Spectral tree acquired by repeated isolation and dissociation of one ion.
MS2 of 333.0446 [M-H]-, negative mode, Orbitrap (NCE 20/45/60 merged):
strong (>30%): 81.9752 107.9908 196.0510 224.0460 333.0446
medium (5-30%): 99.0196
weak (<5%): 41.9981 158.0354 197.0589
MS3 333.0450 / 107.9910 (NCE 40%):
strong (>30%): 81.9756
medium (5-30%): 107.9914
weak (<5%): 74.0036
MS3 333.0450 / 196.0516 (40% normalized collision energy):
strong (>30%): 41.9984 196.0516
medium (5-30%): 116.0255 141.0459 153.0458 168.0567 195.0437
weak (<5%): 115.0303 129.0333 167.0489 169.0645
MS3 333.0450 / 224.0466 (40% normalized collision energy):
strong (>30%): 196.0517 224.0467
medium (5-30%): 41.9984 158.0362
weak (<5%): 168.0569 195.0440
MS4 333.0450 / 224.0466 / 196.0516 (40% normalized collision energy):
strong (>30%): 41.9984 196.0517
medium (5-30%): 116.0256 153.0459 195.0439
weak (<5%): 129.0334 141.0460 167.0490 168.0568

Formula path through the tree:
C17H9N4O2S-, minus C12H7N3O2 gives C5H2NS-
C17H9N4O2S-, minus C6H3NOS gives C11H6N3O-
C17H9N4O2S-, minus C5H3NS gives C12H6N3O2-, minus CO gives C11H6N3O-
{"formula": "C17H10N4O2S", "smiles": "N#Cc1ccsc1C(=O)Nc1ccc2nc(-c3ccco3)[nH]c2c1"}
